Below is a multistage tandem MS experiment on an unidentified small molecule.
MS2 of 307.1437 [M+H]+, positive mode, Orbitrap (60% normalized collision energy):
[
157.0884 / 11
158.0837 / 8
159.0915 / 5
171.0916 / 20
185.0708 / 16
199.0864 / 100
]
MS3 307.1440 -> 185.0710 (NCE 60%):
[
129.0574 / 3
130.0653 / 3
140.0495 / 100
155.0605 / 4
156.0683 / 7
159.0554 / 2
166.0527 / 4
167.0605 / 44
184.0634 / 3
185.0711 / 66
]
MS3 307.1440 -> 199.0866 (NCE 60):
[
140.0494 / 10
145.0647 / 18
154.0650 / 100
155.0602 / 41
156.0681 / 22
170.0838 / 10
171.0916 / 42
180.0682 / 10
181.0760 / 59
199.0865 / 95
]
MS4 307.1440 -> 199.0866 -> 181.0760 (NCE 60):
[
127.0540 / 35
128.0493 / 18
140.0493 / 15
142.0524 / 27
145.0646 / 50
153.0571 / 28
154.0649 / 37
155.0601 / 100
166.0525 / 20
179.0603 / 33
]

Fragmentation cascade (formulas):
C19H19N2O2+ -(C8H10O)-> C11H9N2O+
C19H19N2O2+ -(C7H8O)-> C12H11N2O+ -(H2O)-> C12H9N2+
Composition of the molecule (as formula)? C19H18N2O2. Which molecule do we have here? N-(2-methylquinolin-5-yl)-2-(m-tolyloxy)acetamide. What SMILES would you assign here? Cc1cccc(OCC(=O)Nc2cccc3nc(C)ccc23)c1.
